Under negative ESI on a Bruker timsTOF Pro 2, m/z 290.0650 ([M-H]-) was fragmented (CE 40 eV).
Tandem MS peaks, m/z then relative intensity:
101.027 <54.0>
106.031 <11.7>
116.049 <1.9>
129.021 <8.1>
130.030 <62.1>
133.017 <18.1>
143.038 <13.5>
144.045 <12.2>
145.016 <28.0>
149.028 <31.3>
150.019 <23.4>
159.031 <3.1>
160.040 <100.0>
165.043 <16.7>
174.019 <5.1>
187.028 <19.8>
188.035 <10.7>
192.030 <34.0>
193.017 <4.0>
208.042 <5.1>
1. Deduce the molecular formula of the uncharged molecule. C12H12F3NO4
2. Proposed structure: c1(C(=O)OC)ccc(NC(C)=O)c(OCC(F)(F)F)c1
